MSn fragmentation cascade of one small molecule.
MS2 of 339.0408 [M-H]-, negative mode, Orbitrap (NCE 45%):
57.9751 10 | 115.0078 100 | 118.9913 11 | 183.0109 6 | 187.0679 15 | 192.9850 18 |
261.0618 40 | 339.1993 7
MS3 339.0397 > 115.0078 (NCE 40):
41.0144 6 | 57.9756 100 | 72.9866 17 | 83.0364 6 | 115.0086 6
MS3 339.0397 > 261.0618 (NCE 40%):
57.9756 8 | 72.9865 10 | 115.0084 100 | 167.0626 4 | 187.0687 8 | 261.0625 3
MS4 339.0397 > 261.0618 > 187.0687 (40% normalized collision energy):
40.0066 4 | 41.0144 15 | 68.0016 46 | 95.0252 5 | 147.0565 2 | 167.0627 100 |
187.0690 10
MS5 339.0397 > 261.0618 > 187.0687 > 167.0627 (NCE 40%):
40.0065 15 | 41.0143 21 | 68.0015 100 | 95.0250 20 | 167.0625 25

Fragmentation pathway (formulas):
C10H13F2N4O3S2- -(C8H10F2O3S)-> C2H3N4S-
C10H13F2N4O3S2- -(CH2O2S)-> C9H11F2N4OS-
FORMULA	C10H14F2N4O3S2
SMILES	CS(=O)(=O)Nc1nnc(NC(=O)C2CCCC(F)(F)C2)s1
NAME	3,3-difluoro-N-(5-methanesulfonamido-1,3,4-thiadiazol-2-yl)cyclohexane-1-carboxamide
